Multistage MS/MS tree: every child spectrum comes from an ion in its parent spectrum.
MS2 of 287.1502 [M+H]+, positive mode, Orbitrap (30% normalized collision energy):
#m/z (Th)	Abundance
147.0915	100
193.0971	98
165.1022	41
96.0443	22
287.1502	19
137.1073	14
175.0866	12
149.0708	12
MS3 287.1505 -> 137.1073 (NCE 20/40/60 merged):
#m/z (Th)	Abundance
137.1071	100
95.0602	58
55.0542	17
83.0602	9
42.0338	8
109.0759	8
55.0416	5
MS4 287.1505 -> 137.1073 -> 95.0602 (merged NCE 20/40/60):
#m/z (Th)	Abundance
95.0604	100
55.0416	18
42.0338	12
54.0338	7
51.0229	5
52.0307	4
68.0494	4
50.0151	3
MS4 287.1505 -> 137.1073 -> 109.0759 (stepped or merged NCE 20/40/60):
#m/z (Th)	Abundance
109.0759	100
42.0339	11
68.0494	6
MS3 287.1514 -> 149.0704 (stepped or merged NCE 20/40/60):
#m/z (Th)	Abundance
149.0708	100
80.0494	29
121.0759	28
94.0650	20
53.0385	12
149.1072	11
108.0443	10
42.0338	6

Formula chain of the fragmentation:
C15H19N4O2+ -(C7H6N2O2)-> C8H13N2+ -(C3H6)-> C5H7N2+
C15H19N4O2+ -(C7H6N2O2)-> C8H13N2+ -(C2H4)-> C6H9N2+
C15H19N4O2+ -(C7H10N2O)-> C8H9N2O+
Question: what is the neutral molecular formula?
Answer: C15H18N4O2
Question: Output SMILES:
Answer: Cn1cc(C(=O)Nc2ccncc2)c(C2CCOCC2)n1
